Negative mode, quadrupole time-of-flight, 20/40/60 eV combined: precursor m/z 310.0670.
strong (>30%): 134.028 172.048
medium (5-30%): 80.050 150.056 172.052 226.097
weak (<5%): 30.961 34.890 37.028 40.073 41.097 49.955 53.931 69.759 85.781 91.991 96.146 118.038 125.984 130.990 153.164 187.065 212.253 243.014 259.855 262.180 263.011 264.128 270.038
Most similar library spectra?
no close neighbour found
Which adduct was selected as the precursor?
[M-H]-
Formulas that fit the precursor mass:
C13H14FN3O3S (+0.9 ppm), C21H10FNO (-1.2 ppm), C15H15ClFNO3 (+5.9 ppm), C11H13F4N3OS (+8.8 ppm), C10H18FN3O3S2 (-9.9 ppm); 61 CHNOPSFCl formulas within 10 ppm
Empirical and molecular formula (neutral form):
C13H14FN3O3S
Key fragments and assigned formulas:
226.097 C13H12N3O-; 134.028 C4H8NO2S-; 80.050 C5H6N-
Compound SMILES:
N#Cc1ccc(F)c(CNC(=O)N2CCS(=O)(=O)CC2)c1
